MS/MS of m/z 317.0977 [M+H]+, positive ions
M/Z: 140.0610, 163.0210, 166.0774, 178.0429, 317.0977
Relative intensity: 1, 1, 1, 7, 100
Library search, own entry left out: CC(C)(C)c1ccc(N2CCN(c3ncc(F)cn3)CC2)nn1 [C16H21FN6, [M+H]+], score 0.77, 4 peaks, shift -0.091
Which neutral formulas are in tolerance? C14H13FN6S (-0.7 ppm), C8H12F4N6O3 (-0.9 ppm), C11H20ClF2N2O2P (-4.7 ppm); 32 CHNOPSFCl formulas within 5 ppm
Provide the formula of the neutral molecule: C14H13FN6S
Which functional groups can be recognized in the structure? piperazine, thiophene, pyrimidine, aryl fluoride
Q: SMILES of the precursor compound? Fc1cnc(N2CCN(c3ncnc4sccc34)CC2)nc1
Instrument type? Orbitrap ID-X
Energy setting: NCE 20
